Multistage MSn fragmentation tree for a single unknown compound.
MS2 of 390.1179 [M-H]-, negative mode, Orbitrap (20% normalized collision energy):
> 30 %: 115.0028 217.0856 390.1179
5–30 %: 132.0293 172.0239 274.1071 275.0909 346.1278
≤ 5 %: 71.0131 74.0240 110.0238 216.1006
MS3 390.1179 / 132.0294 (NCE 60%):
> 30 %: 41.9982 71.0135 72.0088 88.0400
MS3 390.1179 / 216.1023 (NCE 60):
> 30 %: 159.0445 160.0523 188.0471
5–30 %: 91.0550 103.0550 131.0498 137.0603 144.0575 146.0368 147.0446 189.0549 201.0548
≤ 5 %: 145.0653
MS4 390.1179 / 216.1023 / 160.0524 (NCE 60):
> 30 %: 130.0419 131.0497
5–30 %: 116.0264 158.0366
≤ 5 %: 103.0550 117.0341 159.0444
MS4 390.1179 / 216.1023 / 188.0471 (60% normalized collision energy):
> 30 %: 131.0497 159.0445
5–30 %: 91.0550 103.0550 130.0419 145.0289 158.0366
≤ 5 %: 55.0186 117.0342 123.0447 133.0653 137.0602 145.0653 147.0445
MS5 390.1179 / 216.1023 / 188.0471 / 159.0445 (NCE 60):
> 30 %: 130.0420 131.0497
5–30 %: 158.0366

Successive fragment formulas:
C19H20NO8-, minus C15H14O4 gives C4H6NO4-
C19H20NO8-, minus C6H6O6 gives C13H14NO2-, minus C3H6N gives C10H8O2-
Q: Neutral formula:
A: C19H21NO8
Q: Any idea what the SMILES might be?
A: CCCc1cc(=O)oc2c(C)c(OCC(=O)NC(CC(=O)O)C(=O)O)ccc12
Q: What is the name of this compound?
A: EiM07-16913
